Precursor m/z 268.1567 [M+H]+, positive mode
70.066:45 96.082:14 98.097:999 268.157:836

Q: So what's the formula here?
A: C15H17N5
Q: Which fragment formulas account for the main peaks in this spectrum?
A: 98.097 C6H12N+, 70.066 C4H8N+
Q: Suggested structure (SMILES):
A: c1ccc2c(c1)ncn1nc(CN3CCCCC3)nc21
Q: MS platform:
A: Bruker timsTOF Pro 2
Q: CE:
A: stepped 20/40/60 eV
